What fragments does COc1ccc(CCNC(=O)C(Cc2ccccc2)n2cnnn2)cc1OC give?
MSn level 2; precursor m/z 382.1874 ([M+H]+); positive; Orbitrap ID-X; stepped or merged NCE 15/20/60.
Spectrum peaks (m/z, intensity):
(79.054 : 77) "C6H7+"
(91.054 : 85) "C7H7+"
(103.054 : 101) "C8H7+"
(105.070 : 165) "C8H9+"
(107.049 : 43) "C7H7O+"
(120.081 : 73) "C8H10N+"
(121.065 : 53) "C8H9O+"
(133.065 : 76) "C9H9O+"
(134.073 : 103) "C9H10O+"
(135.044 : 97) "C8H7O2+"
(145.076 : 134)
(150.068 : 316) "C9H10O2+"
(165.091 : 999) "C10H13O2+"
(180.102 : 55) "C10H14NO2+"
(208.097 : 105) "C11H14NO3+"
(267.138 : 48) "C18H19O2+"
(284.165 : 63) "C18H22NO2+"
(326.187 : 111)
(354.182 : 111)
(382.188 : 59) "C20H24N5O3+"
